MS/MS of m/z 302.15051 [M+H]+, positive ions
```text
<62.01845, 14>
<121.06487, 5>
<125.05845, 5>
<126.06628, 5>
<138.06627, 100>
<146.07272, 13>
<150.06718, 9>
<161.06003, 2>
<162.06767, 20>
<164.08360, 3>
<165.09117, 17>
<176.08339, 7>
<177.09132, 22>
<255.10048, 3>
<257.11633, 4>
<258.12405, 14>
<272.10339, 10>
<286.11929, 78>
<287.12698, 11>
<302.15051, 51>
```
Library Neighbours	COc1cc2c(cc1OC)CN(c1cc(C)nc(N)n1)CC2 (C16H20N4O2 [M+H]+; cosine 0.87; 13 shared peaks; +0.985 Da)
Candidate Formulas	C9H25ClN5O2P (-0.7 ppm), C10H25Cl2N5O (-1.3 ppm), C13H20FN3O4 (-1.8 ppm), C16H19N3O3 (+2.0 ppm); 15 CHNOPSFCl formulas within 5 ppm
Formula	C16H19N3O3
Fragments	286.11929 C15H16N3O3+, 177.09132 C11H13O2+, 138.06627 C6H8N3O+
Rdbe	9
Smiles	COc1cc(N2CCc3cc(OC)c(OC)cc3C2)ncn1
Instrument	Orbitrap ID-X
Collision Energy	NCE 45
